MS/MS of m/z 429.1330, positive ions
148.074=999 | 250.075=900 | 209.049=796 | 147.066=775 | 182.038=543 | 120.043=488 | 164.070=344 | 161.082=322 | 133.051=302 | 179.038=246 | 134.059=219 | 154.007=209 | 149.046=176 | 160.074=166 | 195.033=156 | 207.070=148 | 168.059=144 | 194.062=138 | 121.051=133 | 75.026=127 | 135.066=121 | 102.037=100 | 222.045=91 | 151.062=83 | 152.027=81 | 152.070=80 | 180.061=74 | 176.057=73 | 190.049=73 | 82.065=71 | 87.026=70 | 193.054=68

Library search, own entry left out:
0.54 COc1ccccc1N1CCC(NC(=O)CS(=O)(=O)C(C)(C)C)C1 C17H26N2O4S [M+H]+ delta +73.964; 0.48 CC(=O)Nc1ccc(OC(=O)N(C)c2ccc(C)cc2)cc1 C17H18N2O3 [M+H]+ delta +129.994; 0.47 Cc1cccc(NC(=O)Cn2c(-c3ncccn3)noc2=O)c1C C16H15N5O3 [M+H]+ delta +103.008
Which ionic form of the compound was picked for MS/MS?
[M+H]+
Monoisotopic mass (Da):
428.1267
Formula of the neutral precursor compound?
C19H20N6O4S
Structure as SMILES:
c1cnc(N2CCSCC2)c2nn(CC(=O)Nc3ccc4c(c3)OCCO4)c(=O)n12
Instrument:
Orbitrap ID-X
Which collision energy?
NCE 60
